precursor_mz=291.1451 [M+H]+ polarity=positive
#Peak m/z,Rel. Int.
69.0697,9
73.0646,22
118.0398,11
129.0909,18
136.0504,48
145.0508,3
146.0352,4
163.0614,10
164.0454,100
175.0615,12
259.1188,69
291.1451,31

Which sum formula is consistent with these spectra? C14H18N4O3. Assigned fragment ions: 259.1188 C13H15N4O2+; 129.0909 C7H13O2+; 73.0646 C4H9O+. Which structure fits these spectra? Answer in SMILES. COC(=O)C(C)(C)CCNC(=O)c1ccnc2nc[nH]c12. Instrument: Orbitrap ID-X. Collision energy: NCE 20/30/60 merged.
